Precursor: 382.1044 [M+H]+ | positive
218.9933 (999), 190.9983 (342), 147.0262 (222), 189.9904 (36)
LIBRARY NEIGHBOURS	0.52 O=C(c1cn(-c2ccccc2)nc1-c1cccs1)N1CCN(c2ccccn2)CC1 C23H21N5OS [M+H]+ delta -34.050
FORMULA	C20H19N3OS2
FRAGMENTS	218.9933 C11H7OS2+; 190.9983 C10H7S2+; 189.9904 C10H6S2+
GROUPS	amide, pyridine, piperazine, thiophene
SMILES	O=C(c1cc2c(s1)-c1ccsc1CC2)N1CCN(c2ccccn2)CC1
INSTRUMENT	Orbitrap ID-X
COLLISION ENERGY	60% (normalized)
